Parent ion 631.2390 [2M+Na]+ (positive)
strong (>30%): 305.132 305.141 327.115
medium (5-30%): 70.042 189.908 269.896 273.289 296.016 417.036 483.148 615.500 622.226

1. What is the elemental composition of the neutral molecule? C16H20N2O2S
2. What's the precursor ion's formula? C32H40N4NaO4S2+
3. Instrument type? Bruker timsTOF Pro 2
4. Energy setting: 20/40/60 eV combined
5. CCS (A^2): 225.8
